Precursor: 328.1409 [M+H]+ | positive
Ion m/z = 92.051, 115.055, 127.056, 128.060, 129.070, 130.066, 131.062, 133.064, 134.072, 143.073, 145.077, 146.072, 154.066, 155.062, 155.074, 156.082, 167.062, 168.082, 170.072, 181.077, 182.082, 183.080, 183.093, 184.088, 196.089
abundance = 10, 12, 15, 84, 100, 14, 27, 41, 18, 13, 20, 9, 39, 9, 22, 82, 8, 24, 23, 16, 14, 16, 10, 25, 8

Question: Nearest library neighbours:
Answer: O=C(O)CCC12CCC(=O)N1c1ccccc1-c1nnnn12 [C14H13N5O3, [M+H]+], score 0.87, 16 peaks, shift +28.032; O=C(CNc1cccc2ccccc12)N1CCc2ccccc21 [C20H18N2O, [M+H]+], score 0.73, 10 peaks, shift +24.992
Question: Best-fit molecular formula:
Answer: C16H17N5O3
Question: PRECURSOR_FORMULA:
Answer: C16H18N5O3+
Question: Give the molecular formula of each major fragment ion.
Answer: 182.082 C9H12NO3+; 168.082 C12H10N+; 156.082 C11H10N+; 155.074 C11H9N+; 154.066 C11H8N+; 143.073 C10H9N+; 130.066 C9H8N+; 92.051 C6H6N+
Question: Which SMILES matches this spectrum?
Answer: C1(=O)CCC2(CCC(=O)OCC)N1c1ccccc1-c1nnnn12
Question: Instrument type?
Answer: Bruker timsTOF Pro 2
Question: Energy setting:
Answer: 60 eV
Question: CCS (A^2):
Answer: 170.8
